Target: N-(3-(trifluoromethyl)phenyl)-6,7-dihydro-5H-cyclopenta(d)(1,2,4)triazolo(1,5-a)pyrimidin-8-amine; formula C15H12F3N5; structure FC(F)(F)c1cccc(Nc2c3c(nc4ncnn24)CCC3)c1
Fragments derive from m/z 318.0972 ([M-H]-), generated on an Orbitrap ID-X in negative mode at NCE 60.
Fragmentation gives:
FAINT [≤ 5 %]: [83.0357 / 105.0451 / 132.0560 / 172.0620 [C8H6N5-] / 249.0634 / 258.0773 [C15H8N5-] / 298.0898 [C15H10F2N5-]]
MODERATE [5–30 %]: [41.0140 / 82.0278 / 107.0608 / 130.0403 [C7H4N3-] / 131.0481 [C7H5N3-] / 157.0511 [C8H5N4-] / 160.0370 [C7H5F3N-] / 174.0775 [C8H8N5-] / 185.0322 / 276.0741 / 316.0806]
INTENSE [> 30 %]: [66.0091 / 318.0961 [C15H11F3N5-]]
